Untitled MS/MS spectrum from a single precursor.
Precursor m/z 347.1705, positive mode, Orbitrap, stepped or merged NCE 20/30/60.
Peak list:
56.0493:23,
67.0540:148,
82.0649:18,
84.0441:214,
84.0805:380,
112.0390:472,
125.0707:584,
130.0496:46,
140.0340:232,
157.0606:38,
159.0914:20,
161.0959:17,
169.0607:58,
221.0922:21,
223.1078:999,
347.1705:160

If [M+H]+ is correct, the neutral compound is 347.1705 - 1.0073 = 346.1632 Da.
5 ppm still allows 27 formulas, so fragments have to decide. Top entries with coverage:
C11H23N8O3P +0.4 ppm, 100%
C10H19FN10O3 +1.9 ppm, 100%
C17H22N4O4 -2.5 ppm, 100%
Tie-break: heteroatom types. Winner C17H22N4O4 (-2.5 ppm, RDBE 9); runner-up C11H23N8O3P needs more element kinds.
Fragment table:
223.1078 C11H15N2O3+, loss of C6H8N2O
169.0607 C7H9N2O3+, loss of C10H14N2O
157.0606 C6H9N2O3+, loss of C11H14N2O
140.0340 C6H6NO3+, loss of C11H17N3O
125.0707 C6H9N2O+, loss of C11H14N2O3
112.0390 C5H6NO2+, loss of C12H17N3O2
84.0805 C5H10N+, loss of C12H13N3O4; tetrahydropyridinium (piperidine type)
84.0441 C4H6NO+, loss of C13H17N3O3
67.0540 C5H7+, loss of C12H16N4O4
Matched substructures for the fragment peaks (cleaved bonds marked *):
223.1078 *C1CCN(C(=O)CN2C(=O)CCC2=O)CC1
157.0606 *N(*)C(=O)CN1C(=O)CCC1=O
140.0340 *C(=O)CN1C(=O)CCC1=O
125.0707 *Oc1ncc(CC)cn1
Match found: C17H22N4O4 / CCc1cnc(OC2CCN(C(=O)CN3C(=O)CCC3=O)CC2)nc1
